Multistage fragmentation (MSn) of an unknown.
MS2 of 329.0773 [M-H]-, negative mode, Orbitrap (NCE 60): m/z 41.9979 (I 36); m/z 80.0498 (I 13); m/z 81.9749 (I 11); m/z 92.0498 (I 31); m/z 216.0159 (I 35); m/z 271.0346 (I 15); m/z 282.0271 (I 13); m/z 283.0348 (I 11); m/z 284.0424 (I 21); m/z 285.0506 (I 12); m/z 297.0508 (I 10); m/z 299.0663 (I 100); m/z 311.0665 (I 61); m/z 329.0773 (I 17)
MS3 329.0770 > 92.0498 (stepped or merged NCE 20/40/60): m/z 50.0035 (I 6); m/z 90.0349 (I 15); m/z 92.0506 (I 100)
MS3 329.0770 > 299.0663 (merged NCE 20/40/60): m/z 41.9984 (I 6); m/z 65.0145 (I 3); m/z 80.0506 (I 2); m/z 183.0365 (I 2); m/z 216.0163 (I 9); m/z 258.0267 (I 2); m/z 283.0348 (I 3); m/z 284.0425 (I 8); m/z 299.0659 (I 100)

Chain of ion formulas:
C17H14FN2O2S- -(CH2O)-> C16H12FN2OS-
Molecular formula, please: C17H15FN2O2S. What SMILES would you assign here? O=c1[nH]c(C2CCOCC2)nc2cc(-c3ccc(F)cc3)sc12.
